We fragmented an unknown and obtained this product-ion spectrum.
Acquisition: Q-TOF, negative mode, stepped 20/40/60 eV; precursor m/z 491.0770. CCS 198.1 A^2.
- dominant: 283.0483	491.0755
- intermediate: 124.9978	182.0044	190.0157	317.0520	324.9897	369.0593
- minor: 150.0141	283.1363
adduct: [M+HCOO]-
formula: C16H14F4N6O3S
smiles: c1nnn(C)c1S(=O)(=O)N1CCC(c2nc(-c3ccc(F)cc3)no2)(C(F)(F)F)C1
